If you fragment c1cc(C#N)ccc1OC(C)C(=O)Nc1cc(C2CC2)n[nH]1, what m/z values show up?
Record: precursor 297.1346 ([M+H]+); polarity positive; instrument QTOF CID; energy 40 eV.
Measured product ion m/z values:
**strong (>30%)** 123.080 [C8H11O+], 150.103 [C8H12N3+]
**medium (5-30%)** 80.049, 96.056 [C4H6N3+], 122.072 [C6H8N3+], 146.060 [C9H8NO+], 160.088 [C9H10N3+]
**weak (<5%)** 150.066 [C7H8N3O+]
Collision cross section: 181.9
